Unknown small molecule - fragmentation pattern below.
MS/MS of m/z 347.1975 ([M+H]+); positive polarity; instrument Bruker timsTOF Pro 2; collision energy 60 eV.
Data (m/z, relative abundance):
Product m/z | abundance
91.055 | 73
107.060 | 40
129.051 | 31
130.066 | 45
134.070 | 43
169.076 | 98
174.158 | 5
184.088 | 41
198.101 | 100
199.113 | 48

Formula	C20H22N6
Smiles	c1ccnnc1NC1CCN(c2ccnc(Cc3ccccc3)n2)CC1
Name	N-[1-(2-benzylpyrimidin-4-yl)piperidin-4-yl]pyridazin-3-amine
